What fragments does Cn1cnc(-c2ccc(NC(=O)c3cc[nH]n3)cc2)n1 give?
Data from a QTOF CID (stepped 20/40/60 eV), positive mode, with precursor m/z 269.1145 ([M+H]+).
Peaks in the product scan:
MZ: 90.035; 92.051; 95.025; 107.061; 118.053; 119.061; 134.072; 145.041; 158.072; 175.099; 201.078; 251.104; 269.115
I(rel): 0.03; 0.03; 0.67; 0.02; 0.02; 0.05; 0.06; 0.06; 0.03; 1.00; 0.13; 0.03; 0.53
Collision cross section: 167.0
